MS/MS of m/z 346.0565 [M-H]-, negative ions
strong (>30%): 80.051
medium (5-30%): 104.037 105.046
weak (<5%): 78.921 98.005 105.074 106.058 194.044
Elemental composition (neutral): C16H18BrN3O
Give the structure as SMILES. Cc1[nH]ccc1C(=O)NC1CCN(c2ccccc2Br)C1
Instrument: Bruker timsTOF Pro 2
Collision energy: 40 eV
Collision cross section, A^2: 180.4
